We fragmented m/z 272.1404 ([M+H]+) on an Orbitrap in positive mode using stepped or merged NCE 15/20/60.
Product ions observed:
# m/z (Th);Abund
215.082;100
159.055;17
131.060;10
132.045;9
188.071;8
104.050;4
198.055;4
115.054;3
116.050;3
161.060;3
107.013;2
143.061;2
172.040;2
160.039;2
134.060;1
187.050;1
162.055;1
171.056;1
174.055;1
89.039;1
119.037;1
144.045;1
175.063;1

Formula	C15H17N3O2
Smiles	c1(CNC2CC2)cn[nH]c1-c1ccc2c(c1)OCCO2
